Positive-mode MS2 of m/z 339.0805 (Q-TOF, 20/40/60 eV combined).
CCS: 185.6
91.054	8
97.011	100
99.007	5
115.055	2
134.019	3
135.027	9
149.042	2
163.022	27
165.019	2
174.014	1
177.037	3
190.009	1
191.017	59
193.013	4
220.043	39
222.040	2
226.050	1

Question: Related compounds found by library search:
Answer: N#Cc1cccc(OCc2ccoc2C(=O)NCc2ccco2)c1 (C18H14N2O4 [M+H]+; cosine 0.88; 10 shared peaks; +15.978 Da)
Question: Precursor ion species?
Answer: [M+H]+
Question: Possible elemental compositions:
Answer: C16H8F2N6O (+1.4 ppm), C18H14N2O3S (+2.1 ppm), C10H15F5N2O3S (+2.6 ppm), C11H8F6N6 (+5.2 ppm); 109 CHNOPSFCl formulas within 10 ppm
Question: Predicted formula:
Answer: C18H14N2O3S
Question: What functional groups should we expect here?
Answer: amide; nitrile; benzene ring; furan; thiophene
Question: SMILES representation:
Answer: N#Cc1cccc(OCc2ccoc2C(=O)NCc2ccsc2)c1
